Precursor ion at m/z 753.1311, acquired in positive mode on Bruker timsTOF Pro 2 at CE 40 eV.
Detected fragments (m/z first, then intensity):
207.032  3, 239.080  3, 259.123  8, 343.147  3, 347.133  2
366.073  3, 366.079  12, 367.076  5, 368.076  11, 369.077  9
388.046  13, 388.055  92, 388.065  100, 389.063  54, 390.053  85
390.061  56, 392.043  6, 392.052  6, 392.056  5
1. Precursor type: [2M+Na]+
2. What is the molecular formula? C17H17Cl2N3O2
3. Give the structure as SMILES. CC1(C(=O)Nc2cnn(-c3ccc(Cl)cc3Cl)c2)CC2CCC1O2
